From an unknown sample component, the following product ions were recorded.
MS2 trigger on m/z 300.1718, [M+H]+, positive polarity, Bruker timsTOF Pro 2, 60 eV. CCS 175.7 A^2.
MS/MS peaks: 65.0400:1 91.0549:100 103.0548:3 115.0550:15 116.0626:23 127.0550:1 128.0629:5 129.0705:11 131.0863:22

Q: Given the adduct [M+H]+, what is the neutral mass? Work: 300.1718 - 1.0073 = 299.1645 Da.
Taking C17H21N3O2 from the 22 candidates at 10 ppm (+3.8 ppm error, RDBE 9).
Identify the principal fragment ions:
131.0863 C10H11+, loss of C7H11N3O2
129.0705 C10H9+, loss of C7H13N3O2
116.0626 C9H8+, loss of C8H14N3O2
115.0550 C9H7+, loss of C8H15N3O2
91.0549 C7H7+, loss of C10H15N3O2; benzyl/tropylium
The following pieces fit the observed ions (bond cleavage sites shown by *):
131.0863 *C1CCc2ccccc2C1
129.0705 *C1CCc2ccccc2C1
116.0626 *CCc1ccccc1C*
115.0550 *CCc1ccccc1C*
It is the C17H21N3O2 compound drawn as Cc1noc(CCC(=O)N(C)C2CCc3ccccc3C2)n1.
